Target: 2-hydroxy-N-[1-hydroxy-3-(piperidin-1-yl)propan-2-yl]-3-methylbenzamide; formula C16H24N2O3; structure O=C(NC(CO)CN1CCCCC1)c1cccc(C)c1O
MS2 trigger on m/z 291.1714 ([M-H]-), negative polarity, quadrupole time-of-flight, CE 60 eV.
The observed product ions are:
strong (>30%): 107.050 176.071
medium (5-30%): 106.042 132.045 149.061
weak (<5%): 105.034 131.037 150.056
CCS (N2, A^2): 174.4
